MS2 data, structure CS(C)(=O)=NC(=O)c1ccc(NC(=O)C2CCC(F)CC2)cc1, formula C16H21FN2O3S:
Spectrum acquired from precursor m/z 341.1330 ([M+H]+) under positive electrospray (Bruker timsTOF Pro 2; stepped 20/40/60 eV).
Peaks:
# m/z,intensidad,asignación
65.039,0.02,C5H5+
79.054,0.02,C6H7+
81.070,0.13,C6H9+
92.050,0.19,C6H6N+
101.076,0.02,C6H10F+
120.012,0.12,C3H6NO2S+
120.045,1.00,C7H6NO+
121.029,0.04,
191.094,0.04,C11H13NO2+
228.102,0.04,C14H14NO2+
248.109,0.47,C14H15FNO2+
321.128,0.08,C16H21N2O3S+
341.134,0.57,C16H22FN2O3S+
Ion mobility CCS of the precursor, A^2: 190.9
